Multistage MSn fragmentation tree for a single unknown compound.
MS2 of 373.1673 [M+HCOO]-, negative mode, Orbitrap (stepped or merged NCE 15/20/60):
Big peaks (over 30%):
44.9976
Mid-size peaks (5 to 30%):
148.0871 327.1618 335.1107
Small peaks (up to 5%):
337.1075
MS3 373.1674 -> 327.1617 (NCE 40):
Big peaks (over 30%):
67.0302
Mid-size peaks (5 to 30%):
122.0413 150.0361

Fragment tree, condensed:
C19H22FN4O3- -(CH2O2)-> C18H20FN4O-
{"formula": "C18H21FN4O", "smiles": "O=C(NCc1ccc(F)cc1)N1C2CCC1CC(n1cccn1)C2"}
